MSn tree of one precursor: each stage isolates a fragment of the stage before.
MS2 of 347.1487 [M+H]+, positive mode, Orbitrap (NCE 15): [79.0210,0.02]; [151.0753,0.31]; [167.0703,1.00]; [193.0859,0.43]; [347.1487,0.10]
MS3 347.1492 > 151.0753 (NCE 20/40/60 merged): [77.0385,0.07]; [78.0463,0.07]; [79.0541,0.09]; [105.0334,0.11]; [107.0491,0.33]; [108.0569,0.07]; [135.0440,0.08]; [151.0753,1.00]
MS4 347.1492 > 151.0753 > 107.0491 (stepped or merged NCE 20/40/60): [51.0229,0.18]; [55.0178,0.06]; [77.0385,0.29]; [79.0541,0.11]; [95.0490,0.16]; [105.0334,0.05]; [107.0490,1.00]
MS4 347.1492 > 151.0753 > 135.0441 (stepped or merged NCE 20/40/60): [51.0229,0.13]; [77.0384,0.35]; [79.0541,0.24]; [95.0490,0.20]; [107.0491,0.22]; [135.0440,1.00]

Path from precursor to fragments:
C19H23O6+ -(C10H12O4)-> C9H11O2+ -(C2H4O)-> C7H7O+
C19H23O6+ -(C10H12O4)-> C9H11O2+ -(CH4)-> C8H7O2+
Anyone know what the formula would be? C19H22O6
Elucidated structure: COc1cc(OC)c2c(c1)OC(c1ccc(OC)c(OC)c1)C(O)C2
Title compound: Catechin tetramethylether
